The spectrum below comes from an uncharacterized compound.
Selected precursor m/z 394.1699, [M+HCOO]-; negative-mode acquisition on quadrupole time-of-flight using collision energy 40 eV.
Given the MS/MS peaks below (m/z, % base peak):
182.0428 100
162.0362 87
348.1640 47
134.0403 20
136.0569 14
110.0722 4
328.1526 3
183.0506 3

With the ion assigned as [M+HCOO]-, the free molecule has mass 394.1699 - 44.9982 = 349.1717.
Mass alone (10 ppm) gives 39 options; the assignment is C17H21F2N5O, error +0.8 ppm, RDBE 9.
Given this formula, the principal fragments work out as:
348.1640 C17H20F2N5O-, loss of formic acid from the adduct (CH2O2)
182.0428 C9H6F2NO-, loss of C9H16N4O2
162.0362 C9H5FNO-, loss of C9H17FN4O2
136.0569 C8H7FN-, loss of C10H15FN4O3
134.0403 C8H5FN-, loss of C10H17FN4O3
110.0722 C5H8N3-, loss of C13H14F2N2O3
Hence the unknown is Cn1cnnc1C1CCN(C(=O)NCc2ccc(C(F)F)cc2)CC1, corresponding to C17H21F2N5O.
